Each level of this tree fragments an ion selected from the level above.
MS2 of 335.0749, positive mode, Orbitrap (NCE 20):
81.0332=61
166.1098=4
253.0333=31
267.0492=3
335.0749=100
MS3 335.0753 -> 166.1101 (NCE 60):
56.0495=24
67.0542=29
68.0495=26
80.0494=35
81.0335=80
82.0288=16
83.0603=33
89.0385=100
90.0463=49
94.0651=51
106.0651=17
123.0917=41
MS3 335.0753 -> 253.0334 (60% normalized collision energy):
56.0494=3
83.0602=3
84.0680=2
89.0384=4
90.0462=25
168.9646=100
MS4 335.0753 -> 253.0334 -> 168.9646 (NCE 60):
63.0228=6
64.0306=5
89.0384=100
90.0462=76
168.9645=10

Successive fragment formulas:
C16H20BrN2O+ -(C7H6Br)-> C9H14N2O+
C16H20BrN2O+ -(C5H6O)-> C11H14BrN2+ -(C4H8N2)-> C7H6Br+
Adduct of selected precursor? [M+H]+. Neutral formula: C16H19BrN2O. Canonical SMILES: Brc1ccccc1CN1CCN(Cc2ccco2)CC1.
